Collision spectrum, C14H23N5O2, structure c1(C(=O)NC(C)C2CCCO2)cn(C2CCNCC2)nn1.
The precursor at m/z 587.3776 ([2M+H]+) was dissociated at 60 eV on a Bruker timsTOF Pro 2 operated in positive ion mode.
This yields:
>30%: 84.081; 116.108; 211.119
5-30%: 70.029; 78.034; 81.070; 82.065; 83.070; 99.079; 100.085; 211.145
CCS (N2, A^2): 234.9
